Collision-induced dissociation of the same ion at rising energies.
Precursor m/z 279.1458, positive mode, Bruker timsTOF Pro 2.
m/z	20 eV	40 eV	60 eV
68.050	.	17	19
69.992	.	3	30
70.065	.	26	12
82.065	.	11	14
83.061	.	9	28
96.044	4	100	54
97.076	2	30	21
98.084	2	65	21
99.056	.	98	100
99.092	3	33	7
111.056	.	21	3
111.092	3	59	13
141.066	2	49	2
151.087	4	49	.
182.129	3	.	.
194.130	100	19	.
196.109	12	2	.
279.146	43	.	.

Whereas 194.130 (C10H16N3O+) is the most intense fragment under gentle conditions, 99.056 (C4H7N2O+) prevails under harsh ones.
Adduct: [M+H-NH3]+
Formula: C13H21N5O3
Smiles: Cc1cc(CN2CCN(CCC(=O)NC(N)=O)CC2)on1
